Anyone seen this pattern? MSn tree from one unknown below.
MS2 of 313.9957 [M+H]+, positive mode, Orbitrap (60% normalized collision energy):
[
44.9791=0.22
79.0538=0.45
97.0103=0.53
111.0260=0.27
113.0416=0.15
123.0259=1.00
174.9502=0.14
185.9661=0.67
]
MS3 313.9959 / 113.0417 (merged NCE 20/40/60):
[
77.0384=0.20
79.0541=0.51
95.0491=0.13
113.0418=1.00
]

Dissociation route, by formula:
C11H13BrN3OS+, minus C5H4BrN3O gives C6H9S+
- Empirical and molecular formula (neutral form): C11H12BrN3OS
- Predicted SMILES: Cc1ccsc1C(O)CNc1ncc(Br)cn1
